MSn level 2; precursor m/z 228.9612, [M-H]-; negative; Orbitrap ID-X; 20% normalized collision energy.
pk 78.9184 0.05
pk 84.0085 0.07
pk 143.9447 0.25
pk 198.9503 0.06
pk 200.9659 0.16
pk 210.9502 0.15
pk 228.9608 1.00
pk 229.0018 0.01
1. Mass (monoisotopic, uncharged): 229.9691
2. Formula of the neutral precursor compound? C7H7BrN2O2
3. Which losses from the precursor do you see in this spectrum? H2O (water) to 210.9502; CO (carbon monoxide) to 200.9659; CH2O (formaldehyde) to 198.9503
4. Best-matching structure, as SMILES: c1c(Br)cn2c1C(=O)NCC2O
5. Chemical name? Mukanadin C
